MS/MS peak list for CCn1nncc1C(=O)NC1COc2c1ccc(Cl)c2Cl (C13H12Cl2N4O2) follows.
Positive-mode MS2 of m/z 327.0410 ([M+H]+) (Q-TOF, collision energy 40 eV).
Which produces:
intense: 85.040 / 113.046 [C3H5N4O+] / 141.078 [C5H9N4O+] / 158.977 [C7H5Cl2+]
moderate: 68.013 [C3H2NO+] / 96.020 [C3H2N3O+] / 186.972 [C8H5Cl2O+]
faint: 98.072 [C4H8N3+] / 152.004
Collision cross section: 177.3
